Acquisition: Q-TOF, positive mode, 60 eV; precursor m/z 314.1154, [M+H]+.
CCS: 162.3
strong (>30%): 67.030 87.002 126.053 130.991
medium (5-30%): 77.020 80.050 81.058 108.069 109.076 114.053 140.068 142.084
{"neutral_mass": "313.1072", "candidate_formulas": "C16H15F4NO (-2.7 ppm), C11H18F3N3O2S (+3.0 ppm), C16H21ClFNS (+4.5 ppm), C11H13F2N7O2 (-5.6 ppm); 42 CHNOPSFCl formulas within 10 ppm", "formula": "C11H18F3N3O2S", "fragments": "130.991 C3H3N2O2S+, 126.053 C4H7F3N+, 87.002 C2H3N2S+", "smiles": "CCN(CCC(F)(F)F)S(=O)(=O)c1cn(C(C)C)cn1", "name": "N-ethyl-1-(propan-2-yl)-N-(3,3,3-trifluoropropyl)-1H-imidazole-4-sulfonamide"}
